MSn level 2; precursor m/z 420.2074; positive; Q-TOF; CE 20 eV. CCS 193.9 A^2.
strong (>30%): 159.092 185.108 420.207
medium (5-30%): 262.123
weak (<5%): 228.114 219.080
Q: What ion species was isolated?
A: [M+H]+
Q: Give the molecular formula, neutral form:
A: C20H29N5O3S
Q: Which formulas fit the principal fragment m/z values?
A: 185.108 C12H13N2+; 159.092 C10H11N2+
Q: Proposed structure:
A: CCS(=O)(=O)N1CCC(NC(=O)NC(C)c2cnn(-c3ccccc3)c2C)CC1
